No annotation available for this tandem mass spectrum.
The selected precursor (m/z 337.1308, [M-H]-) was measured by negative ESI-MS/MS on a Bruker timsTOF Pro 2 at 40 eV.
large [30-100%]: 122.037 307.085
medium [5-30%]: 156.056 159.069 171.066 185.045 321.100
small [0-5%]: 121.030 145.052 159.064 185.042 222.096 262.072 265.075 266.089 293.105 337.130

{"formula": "C18H18N4O3", "groups": "amide; methoxy; benzene ring", "smiles": "COc1cc(OC)cc(C(=O)Nc2ccccc2-c2nncn2C)c1"}
